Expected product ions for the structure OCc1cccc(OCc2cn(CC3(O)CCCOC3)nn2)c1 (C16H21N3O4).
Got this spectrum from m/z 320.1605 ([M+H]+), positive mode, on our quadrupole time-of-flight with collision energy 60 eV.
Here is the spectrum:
77.0393 100 C6H5+
105.0711 78 C8H9+
107.0497 54 C7H7O+
101.0606 47 C5H9O2+
79.0545 41 C6H7+
83.0496 28 C5H7O+
131.0502 26
95.0498 25 C6H7O+
Collision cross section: 174.6
